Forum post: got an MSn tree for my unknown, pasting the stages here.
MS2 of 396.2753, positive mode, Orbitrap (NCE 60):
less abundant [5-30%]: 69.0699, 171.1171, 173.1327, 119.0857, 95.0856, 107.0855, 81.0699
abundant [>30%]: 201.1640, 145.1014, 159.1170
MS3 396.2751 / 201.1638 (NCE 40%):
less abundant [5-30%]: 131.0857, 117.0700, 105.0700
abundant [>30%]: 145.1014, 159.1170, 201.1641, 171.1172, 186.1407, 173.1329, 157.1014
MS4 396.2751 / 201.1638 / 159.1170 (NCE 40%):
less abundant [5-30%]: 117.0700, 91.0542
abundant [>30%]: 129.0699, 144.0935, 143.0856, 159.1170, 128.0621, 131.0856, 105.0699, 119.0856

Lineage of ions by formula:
C22H38NO5+, minus C7H17NO5 gives C15H21+, minus C3H6 gives C12H15+
So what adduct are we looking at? [M+NH4]+
Which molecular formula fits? C22H34O5
What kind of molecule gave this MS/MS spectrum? Prenol lipids / Diterpenoids
Can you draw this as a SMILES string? CC(=O)OCC1=CCC2C(C)(C)CCCC2(C)C12CCC(C)(CC(=O)O)O2
Molecule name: 17-Acetoxygrindelic acid
Which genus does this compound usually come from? Grindelia
